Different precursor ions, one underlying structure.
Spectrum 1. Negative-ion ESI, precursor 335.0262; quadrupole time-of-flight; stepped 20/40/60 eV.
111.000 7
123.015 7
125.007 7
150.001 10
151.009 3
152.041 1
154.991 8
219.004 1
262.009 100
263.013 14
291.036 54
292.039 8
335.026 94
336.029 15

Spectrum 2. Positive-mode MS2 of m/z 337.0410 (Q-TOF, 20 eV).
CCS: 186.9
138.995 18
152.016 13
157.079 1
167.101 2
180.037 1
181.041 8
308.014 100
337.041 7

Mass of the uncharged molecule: 336.0335 from 335.0262 as [M-H]-; 336.0337 from 337.0410 as [M+H]+.
{"formula": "C15H13ClN2O3S", "fragments": "from the [M-H]- precursor, 291.036 C14H12ClN2OS-, 262.009 C13H9ClNOS-, 150.001 C7H4NOS-, 123.015 C6H5NS-, 111.000 C6H4Cl-", "smiles": "O=C(Nc1sc2c(c1C(=O)O)CCNC2)c1ccc(Cl)cc1"}
